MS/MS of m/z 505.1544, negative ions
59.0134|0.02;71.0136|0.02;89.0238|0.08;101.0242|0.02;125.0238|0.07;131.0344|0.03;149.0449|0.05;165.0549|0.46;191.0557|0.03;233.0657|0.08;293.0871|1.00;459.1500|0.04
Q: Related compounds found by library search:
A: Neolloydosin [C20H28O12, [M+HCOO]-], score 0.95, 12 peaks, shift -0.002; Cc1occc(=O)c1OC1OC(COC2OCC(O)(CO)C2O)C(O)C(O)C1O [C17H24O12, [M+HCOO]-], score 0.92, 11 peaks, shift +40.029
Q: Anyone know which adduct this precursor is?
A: [M+HCOO]-
Q: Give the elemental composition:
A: C20H28O12
Q: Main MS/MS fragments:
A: 293.0871 C11H17O9-, 233.0657 C9H13O7-, 165.0549 C9H9O3-, 125.0238 C6H5O3-, 89.0238 C3H5O3-
Q: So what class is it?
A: Organooxygen compounds
Q: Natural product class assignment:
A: Polyketides > Phloroglucinols
Q: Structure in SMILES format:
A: COc1ccc(C(C)=O)c(OC2OC(COC3OCC(O)(CO)C3O)C(O)C(O)C2O)c1
Q: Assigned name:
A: Apiopaeonoside
Q: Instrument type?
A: Orbitrap ID-X
Q: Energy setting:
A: NCE 20
